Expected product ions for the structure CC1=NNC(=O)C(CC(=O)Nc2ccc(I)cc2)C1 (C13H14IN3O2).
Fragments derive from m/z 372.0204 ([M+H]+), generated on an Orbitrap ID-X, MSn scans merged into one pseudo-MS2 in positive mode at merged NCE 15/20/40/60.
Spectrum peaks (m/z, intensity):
41.0386 104 C3H5+
42.0338 47 C2H4N+
56.0494 93 C3H6N+
57.0446 30 C2H5N2+
66.0337 53 C4H4N+
70.0286 22 C3H4NO+
82.0650 108 C5H8N+
83.0602 147 C4H7N2+
97.0759 42 C5H9N2+
98.0235 32 C4H4NO2+
111.0552 258 C5H7N2O+
125.0708 109 C6H9N2O+
153.0658 999 C7H9N2O2+
